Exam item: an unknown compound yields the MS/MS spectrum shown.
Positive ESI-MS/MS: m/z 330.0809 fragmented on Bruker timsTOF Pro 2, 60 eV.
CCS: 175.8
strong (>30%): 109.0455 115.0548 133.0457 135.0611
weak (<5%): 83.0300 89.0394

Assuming [M+H]+, what neutral mass results? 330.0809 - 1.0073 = 329.0736 Da.
Mass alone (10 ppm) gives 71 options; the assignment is C17H13ClFN3O, error +1.5 ppm, RDBE 12.
The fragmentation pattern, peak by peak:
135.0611 C9H8F+, loss of C8H6ClN3O
133.0457 C9H6F+, loss of C8H8ClN3O
109.0455 C7H6F+, loss of C10H8ClN3O; fluorobenzyl
Each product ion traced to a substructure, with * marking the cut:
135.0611 *C1(c2ccccc2F)CC1
133.0457 *C1(c2ccccc2F)CC1
The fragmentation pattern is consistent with O=C(Nc1nc2c(Cl)cccc2[nH]1)C1(c2ccccc2F)CC1, formula C17H13ClFN3O.
